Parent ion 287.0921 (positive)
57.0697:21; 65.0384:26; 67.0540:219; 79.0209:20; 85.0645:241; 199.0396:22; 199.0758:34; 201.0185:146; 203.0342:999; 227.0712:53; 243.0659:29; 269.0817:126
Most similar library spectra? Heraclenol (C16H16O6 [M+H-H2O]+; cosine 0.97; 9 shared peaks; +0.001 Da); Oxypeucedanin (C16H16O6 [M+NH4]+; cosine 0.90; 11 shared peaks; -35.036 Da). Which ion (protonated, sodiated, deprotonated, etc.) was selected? [M+H]+. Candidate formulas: C13H15FO6 (-1.5 ppm), C12H10F4N4 (+2.3 ppm), C16H14O5 (+2.4 ppm), C8H18N2O7S (+4.7 ppm); 19 CHNOPSFCl formulas within 5 ppm. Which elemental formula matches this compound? C16H14O5. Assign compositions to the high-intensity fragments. 269.0817 C16H13O4+; 227.0712 C14H11O3+; 203.0342 C11H7O4+; 201.0185 C11H5O4+; 85.0645 C5H9O+; 67.0540 C5H7+. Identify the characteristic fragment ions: 57.0697 = butyl cation. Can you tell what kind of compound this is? Phenylpropanoids and polyketides > Coumarins and derivatives > Furanocoumarins. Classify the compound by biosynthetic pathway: Shikimates and Phenylpropanoids / Coumarins. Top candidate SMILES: o1c(=O)ccc2cc3ccoc3c(OCC3OC3(C)C)c12. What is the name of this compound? Heraclenin. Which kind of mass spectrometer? Orbitrap ID-X. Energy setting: NCE 20%.
